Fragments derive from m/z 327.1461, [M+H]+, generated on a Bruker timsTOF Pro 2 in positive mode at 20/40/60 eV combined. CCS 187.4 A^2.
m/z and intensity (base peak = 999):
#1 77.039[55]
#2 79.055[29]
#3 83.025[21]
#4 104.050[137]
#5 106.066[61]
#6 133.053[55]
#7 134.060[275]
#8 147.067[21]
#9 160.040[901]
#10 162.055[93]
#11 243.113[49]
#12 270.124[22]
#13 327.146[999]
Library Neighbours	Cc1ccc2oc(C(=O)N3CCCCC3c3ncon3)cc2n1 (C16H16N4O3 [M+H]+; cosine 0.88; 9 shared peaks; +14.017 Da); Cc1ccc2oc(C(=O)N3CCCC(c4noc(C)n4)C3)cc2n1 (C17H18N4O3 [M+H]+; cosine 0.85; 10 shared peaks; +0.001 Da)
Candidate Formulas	C14H25ClF2N2S (-2.1 ppm), C17H18N4O3 (+2.9 ppm), C15H20F2N4S (+3.5 ppm); 44 CHNOPSFCl formulas within 10 ppm
Formula	C17H18N4O3
Fragments	243.113 C14H15N2O2+, 162.055 C9H8NO2+, 160.040 C9H6NO2+, 134.060 C8H8NO+, 106.066 C7H8N+, 104.050 C7H6N+
Groups	amide, pyridine, piperidine, furan
Smiles	Cc1ccc2oc(C(=O)N3CCC(c4nc(C)no4)CC3)cc2n1
